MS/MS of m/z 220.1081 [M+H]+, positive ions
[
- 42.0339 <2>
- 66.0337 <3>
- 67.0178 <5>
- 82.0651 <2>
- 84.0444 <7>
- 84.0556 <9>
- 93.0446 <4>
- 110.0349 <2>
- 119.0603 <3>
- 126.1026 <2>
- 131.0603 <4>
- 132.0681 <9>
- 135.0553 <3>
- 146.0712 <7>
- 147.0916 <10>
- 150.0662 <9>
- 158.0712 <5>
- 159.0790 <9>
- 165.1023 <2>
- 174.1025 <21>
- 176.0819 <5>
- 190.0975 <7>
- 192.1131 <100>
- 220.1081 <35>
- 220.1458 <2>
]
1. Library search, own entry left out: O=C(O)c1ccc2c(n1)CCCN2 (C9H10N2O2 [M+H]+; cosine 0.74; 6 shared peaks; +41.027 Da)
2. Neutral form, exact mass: 219.1008
3. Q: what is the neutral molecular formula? C11H13N3O2
4. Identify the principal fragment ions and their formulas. 192.1131 C10H14N3O+, 174.1025 C10H12N3+, 159.0790 C9H9N3+, 150.0662 C7H8N3O+, 146.0712 C8H8N3+
5. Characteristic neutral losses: CO (carbon monoxide) to 192.1131, CH2O2 (formic acid (or H2O + CO)) to 174.1025
6. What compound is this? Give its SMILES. Cc1cc(C(=O)O)nc2c(C(C)C)cnn12
7. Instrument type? Orbitrap ID-X, MSn scans merged into one pseudo-MS2
8. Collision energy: stepped or merged NCE 20/30/40/60
